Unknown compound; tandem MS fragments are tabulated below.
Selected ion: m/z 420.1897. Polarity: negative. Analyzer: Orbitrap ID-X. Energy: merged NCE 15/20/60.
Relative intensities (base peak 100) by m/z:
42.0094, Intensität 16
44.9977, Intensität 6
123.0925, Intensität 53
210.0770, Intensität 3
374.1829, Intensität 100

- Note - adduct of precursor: [M+HCOO]-
- In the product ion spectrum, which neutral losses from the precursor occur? CH2O2 (formic acid from the adduct) to 374.1829
- Composition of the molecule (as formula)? C18H25N5O4
- Top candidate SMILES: COc1cc(C(=O)NCc2nnnn2C2CCCCC2)cc(OC)c1OC
